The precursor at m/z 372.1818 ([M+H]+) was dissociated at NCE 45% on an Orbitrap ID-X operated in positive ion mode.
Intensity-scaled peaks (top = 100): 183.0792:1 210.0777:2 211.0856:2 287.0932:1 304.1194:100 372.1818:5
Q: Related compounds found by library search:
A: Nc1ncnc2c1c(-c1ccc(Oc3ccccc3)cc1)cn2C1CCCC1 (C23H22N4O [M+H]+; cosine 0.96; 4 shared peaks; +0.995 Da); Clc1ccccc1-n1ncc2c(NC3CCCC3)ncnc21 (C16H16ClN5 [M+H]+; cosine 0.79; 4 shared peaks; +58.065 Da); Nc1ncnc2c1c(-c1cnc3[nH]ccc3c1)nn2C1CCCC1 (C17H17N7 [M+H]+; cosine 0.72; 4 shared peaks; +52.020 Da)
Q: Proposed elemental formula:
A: C22H21N5O
Q: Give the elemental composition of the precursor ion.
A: C22H22N5O+
Q: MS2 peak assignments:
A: 304.1194 C17H14N5O+
Q: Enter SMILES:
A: Nc1ncnc2c1c(-c1ccc(Oc3ccccc3)cc1)nn2C1CCCC1
